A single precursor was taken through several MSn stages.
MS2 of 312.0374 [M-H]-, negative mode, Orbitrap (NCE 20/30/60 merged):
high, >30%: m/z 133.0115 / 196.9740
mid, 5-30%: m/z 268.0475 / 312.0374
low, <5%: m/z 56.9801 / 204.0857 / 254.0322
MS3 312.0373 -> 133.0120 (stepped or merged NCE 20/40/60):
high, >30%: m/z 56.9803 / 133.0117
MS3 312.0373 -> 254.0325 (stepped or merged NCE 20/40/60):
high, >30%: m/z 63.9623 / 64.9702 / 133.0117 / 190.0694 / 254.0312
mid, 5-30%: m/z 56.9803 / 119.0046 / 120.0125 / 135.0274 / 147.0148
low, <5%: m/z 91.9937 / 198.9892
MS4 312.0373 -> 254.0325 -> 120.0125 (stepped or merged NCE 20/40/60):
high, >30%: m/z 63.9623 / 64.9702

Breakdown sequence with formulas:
C13H14NO4S2- -(C5H9NO4S)-> C8H5S-
C13H14NO4S2- -(C2H2O2)-> C11H12NO2S2- -(C8H6S)-> C3H6NO2S-
Q: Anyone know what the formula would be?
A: C13H15NO4S2
Q: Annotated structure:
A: O=S(=O)(c1csc2ccccc12)N(CCC)CC(=O)O
Q: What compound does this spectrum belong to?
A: 2-(N-propyl-1-benzothiophene-3-sulfonamido)acetic acid
